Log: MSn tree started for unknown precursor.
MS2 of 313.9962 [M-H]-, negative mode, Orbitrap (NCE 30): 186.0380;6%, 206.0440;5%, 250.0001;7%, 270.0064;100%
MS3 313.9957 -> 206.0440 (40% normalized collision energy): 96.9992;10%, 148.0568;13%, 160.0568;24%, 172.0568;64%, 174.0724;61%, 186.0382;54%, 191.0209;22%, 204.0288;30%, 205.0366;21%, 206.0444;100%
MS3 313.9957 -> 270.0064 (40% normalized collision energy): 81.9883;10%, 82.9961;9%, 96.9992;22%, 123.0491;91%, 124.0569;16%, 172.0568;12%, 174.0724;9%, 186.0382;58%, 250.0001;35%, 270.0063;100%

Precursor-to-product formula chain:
C12H9FNO4S2- -(CO2)-> C11H9FNO2S2-
Formula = C12H10FNO4S2
Smiles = Cc1ccc(F)c(NS(=O)(=O)c2ccsc2)c1C(=O)O
